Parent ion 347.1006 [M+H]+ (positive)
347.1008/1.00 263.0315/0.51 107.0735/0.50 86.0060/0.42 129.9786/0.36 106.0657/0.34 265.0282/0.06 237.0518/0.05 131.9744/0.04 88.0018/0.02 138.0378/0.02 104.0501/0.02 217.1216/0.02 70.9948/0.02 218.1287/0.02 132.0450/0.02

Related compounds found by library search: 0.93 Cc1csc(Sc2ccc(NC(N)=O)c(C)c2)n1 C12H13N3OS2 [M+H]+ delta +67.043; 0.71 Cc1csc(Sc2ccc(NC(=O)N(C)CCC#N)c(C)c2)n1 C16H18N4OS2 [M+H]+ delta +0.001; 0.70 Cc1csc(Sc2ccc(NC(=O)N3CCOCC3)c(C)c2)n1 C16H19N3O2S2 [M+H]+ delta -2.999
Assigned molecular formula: C16H18N4OS2
Top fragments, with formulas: 263.0315 C12H11N2OS2+; 129.9786 C4H4NS2+; 107.0735 C7H9N+; 106.0657 C7H8N+; 86.0060 C3H4NS+
Structure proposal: Cc1csc(Sc2ccc(NC(=O)NCC(C)C#N)c(C)c2)n1
Instrument: Bruker timsTOF Pro 2
Collision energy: 20/40/60 eV combined
CCS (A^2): 176.8
